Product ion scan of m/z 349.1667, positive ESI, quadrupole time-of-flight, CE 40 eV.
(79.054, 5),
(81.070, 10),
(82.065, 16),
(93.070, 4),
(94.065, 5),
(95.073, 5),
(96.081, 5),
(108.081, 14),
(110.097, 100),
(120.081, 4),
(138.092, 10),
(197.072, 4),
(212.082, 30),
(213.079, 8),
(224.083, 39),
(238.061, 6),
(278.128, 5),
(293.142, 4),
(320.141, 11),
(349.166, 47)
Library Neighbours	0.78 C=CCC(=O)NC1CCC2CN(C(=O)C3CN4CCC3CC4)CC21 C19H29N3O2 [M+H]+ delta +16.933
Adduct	[M+H]+
Candidate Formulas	C16H29Cl2F3 (-1.2 ppm), C20H20N4O2 (+2.3 ppm), C17H21F5N2 (-8.8 ppm); 61 CHNOPSFCl formulas within 10 ppm
Formula	C20H20N4O2
Fragments	320.141 C19H18N3O2+; 224.083 C13H10N3O+; 213.079 C11H9N4O+; 212.082 C12H10N3O+; 110.097 C7H12N+; 108.081 C7H10N+; 82.065 C5H8N+; 81.070 C6H9+
Smiles	c1ccc(Oc2ccc(-c3noc(C45CCCN(CC4)C5)n3)cn2)cc1
